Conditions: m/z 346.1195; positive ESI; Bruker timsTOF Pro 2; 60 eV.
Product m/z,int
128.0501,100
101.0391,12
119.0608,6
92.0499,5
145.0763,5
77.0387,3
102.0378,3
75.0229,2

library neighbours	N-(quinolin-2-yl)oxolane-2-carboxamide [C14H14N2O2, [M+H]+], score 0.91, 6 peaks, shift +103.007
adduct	[M+H]+
neutral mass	345.1113
candidate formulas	C9H18ClF2N7O3 (-1.6 ppm), C18H20NO4P (-2.2 ppm), C20H15N3O3 (+2.6 ppm); 78 CHNOPSFCl formulas within 10 ppm
formula	C20H15N3O3
precursor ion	C20H16N3O3+
diagnostic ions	77.0387 = phenyl
rdbe	15
smiles	Cc1ccc2nc(COC(=O)c3ccc4ccccc4n3)cc(=O)n2c1
